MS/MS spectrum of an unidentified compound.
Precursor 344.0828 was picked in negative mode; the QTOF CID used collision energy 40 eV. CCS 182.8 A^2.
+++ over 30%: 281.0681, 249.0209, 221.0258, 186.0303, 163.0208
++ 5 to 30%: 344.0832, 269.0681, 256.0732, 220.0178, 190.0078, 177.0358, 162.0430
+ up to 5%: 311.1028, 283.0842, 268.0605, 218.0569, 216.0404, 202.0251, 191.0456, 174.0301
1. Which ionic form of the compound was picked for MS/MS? [M-H]-
2. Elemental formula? C15H15N5O3S
3. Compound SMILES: COC(=O)c1cc(C)nc2nc(SCc3cnn(C)c3)[nH]c(=O)c12
